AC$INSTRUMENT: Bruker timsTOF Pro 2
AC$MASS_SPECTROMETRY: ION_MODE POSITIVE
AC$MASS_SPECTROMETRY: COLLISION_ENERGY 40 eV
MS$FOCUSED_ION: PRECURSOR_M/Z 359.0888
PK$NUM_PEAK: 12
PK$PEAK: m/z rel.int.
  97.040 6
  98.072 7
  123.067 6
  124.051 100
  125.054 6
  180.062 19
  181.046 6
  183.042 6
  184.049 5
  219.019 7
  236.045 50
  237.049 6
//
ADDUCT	[M+H]+
NEUTRAL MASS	358.0808
PRECURSOR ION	C15H15ClF3N4O+
FORMULA	C15H14ClF3N4O
GROUPS	amide, aniline nitrogen, benzene ring, pyrazole, trifluoromethyl, aryl chloride
SMILES	Cn1ncc(C(=O)NC2(c3cc(C(F)(F)F)ccc3Cl)CC2)c1N
